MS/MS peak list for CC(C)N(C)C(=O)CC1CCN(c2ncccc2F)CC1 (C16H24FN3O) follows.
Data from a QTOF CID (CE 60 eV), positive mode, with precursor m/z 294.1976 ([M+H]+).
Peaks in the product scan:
strong (>30%): 96.0253 112.0440 125.0519 177.0831
medium (5-30%): 76.0187 98.0409 123.0364 135.0486 136.0561 137.0520 149.0518 162.0596
